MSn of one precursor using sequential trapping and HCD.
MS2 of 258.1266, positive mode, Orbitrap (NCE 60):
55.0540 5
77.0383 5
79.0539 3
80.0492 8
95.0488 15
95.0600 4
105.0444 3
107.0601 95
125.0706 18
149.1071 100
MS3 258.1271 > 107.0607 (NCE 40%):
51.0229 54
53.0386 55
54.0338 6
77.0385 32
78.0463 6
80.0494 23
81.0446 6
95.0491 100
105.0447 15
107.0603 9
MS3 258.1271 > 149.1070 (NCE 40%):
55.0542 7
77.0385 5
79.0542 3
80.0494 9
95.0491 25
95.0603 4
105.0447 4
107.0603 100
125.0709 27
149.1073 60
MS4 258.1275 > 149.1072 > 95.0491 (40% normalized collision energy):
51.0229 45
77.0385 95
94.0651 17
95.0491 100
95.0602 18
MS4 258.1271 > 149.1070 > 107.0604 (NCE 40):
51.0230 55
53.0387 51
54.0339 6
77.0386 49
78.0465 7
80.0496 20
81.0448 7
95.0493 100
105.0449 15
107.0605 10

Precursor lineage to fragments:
C11H20N3O2S+ -(C5H13NO2S)-> C6H7N2+
C11H20N3O2S+ -(C2H7NO2S)-> C9H13N2+ -(C3H6)-> C6H7N2+
How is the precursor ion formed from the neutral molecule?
[M+H]+
Identify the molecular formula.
C11H19N3O2S
Which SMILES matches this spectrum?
CCS(=O)(=O)NC(C)c1cc2n(n1)CCCC2
